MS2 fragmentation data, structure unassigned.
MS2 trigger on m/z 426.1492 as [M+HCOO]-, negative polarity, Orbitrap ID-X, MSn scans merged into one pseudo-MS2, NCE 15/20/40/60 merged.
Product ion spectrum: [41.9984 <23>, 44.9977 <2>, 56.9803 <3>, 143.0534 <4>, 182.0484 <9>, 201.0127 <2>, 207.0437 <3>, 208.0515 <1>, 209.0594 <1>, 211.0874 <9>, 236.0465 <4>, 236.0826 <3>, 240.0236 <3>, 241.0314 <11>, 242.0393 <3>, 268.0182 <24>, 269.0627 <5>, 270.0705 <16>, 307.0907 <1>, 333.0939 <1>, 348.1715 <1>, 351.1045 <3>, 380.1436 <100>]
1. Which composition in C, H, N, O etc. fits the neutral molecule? C21H23N3O2S
2. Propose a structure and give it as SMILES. CCN1C(=O)c2cccnc2Sc2cc(NC(=O)C3CCCCC3)ccc21
3. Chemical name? N-(6-ETHYL-5-OXO-5,6-DIHYDROPYRIDO[2,3-B][1,5]BENZOTHIAZEPIN-9-YL)CYCLOHEXANECARBOXAMIDE
